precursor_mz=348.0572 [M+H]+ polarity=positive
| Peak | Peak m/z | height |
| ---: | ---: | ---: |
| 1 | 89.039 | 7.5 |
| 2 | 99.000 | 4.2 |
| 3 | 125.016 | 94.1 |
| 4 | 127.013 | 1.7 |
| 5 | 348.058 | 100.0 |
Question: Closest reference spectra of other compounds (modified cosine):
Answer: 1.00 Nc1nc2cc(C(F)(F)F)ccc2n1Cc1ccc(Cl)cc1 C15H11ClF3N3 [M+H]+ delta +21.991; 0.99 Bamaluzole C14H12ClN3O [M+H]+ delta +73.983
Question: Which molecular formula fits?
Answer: C16H14ClN3O2S
Question: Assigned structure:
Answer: CS(=O)(=O)c1ccc2ncnc(NCc3ccccc3Cl)c2c1
Question: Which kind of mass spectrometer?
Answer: Bruker timsTOF Pro 2
Question: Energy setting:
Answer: stepped 20/40/60 eV
Question: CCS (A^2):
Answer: 181.2
